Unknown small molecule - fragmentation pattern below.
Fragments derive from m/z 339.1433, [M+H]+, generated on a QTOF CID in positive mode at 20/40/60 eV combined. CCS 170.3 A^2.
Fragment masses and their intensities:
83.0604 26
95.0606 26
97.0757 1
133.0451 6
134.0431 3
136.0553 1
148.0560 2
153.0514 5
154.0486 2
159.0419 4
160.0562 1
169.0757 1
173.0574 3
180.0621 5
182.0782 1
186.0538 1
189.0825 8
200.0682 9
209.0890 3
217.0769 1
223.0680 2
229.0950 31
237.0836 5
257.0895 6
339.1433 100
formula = C16H17F3N4O
smiles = Cn1cncc1CN1CCNC(=O)C1c1ccccc1C(F)(F)F
name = 4-[(1-methyl-1H-imidazol-5-yl)methyl]-3-[2-(trifluoromethyl)phenyl]piperazin-2-one
